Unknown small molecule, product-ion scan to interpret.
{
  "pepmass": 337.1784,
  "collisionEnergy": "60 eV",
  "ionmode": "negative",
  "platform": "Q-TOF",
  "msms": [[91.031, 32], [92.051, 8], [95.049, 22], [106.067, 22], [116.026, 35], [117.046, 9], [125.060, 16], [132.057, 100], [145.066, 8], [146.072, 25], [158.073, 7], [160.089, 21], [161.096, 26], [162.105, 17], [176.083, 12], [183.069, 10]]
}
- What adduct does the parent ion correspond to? [M-H]-
- From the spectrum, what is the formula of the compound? C18H22N6O
- Please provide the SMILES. COCc1n[nH]c(C2CN(c3ccc(C#N)c(C)n3)CC2C2CC2)n1
